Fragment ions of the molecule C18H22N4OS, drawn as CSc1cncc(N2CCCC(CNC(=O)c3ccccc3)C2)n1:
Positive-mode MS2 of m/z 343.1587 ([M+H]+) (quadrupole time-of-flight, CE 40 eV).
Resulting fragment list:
strong (>30%): 105.0342
medium (5-30%): 77.0389 168.0598
weak (<5%): 154.0440 222.1064
CCS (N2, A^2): 180.3
